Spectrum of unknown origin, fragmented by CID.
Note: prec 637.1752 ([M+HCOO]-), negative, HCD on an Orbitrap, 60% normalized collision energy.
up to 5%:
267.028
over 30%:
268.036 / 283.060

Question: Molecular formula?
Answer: C28H32O14
Question: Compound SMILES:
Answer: COc1ccc(-c2coc3cc(OC4OC(COC5OC(C)C(O)C(O)C5O)C(O)C(O)C4O)cc(O)c3c2=O)cc1
